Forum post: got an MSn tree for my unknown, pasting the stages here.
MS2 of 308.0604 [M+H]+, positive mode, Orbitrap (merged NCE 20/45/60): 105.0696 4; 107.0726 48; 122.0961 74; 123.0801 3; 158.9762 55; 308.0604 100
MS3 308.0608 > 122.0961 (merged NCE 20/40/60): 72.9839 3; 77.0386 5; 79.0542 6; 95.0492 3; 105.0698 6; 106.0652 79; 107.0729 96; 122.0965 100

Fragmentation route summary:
C16H16Cl2NO+ -(C8H4Cl2O)-> C8H12N+
Formula	C16H15Cl2NO
Smiles	Cc1ccc(C)c(NC(=O)Cc2c(Cl)cccc2Cl)c1
